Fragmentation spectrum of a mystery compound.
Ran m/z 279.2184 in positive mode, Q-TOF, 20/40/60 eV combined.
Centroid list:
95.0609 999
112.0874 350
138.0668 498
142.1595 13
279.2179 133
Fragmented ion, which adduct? [M+H]+. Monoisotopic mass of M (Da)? 278.2107. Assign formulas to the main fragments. 138.0668 C6H8N3O+; 112.0874 C5H10N3+; 95.0609 C5H7N2+. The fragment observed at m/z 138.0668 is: C6H8N3O+. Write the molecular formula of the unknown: C15H26N4O. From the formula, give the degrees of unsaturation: 5. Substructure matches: urea; imidazole. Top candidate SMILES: CC1(C)CCC(NC(=O)NCc2nccn2C)C(C)C1.
